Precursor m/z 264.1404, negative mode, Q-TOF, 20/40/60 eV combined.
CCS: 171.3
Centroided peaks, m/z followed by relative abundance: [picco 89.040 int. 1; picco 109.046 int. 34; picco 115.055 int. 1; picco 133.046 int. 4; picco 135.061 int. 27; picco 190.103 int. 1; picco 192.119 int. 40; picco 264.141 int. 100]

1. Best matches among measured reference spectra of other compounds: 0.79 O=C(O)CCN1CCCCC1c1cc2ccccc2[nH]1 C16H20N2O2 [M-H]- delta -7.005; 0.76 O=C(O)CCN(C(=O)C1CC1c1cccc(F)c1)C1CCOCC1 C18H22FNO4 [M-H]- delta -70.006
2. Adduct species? [M-H]-
3. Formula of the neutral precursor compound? C15H20FNO2
4. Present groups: carboxylic acid; tertiary amine; benzene ring; piperidine; aryl fluoride
5. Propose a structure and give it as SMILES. O=C(O)CCN1CCC(Cc2cccc(F)c2)CC1
6. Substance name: 3-{4-[(3-fluorophenyl)methyl]piperidin-1-yl}propanoic acid
